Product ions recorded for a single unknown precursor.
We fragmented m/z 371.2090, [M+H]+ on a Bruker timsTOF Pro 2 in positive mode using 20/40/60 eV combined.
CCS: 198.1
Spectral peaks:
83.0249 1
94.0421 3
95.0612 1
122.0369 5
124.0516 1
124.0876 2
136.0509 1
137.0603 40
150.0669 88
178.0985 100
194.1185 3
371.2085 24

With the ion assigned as [M+H]+, the free molecule has mass 371.2090 - 1.0073 = 370.2017.
formula_candidates=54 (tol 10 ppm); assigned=C20H26N4O3; error=+3.3 ppm; rdbe=10
Breaking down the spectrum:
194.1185 C11H16NO2+, loss of C9H11N3O
178.0985 C9H12N3O+, loss of C11H15NO2
150.0669 C7H8N3O+, loss of C13H19NO2
137.0603 C8H9O2+, loss of C12H18N4O
The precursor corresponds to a C20H26N4O3 species with structure COc1cc(CN(C(=O)Nc2cc(C3CCC3)nn2C)C2CC2)ccc1O.
